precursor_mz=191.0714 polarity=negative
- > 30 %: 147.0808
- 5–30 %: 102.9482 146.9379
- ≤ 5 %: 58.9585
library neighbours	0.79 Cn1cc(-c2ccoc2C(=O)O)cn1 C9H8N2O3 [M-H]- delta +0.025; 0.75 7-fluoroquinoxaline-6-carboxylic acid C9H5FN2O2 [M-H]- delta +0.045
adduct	[M-H]-
formula	C11H12O3
neutral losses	CO2 (carbon dioxide) to 147.0808
groups	carboxylic acid, benzene ring
smiles	Cc1cc2c(cc1C)C(C(=O)O)CO2
instrument	Orbitrap ID-X
collision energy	NCE 20
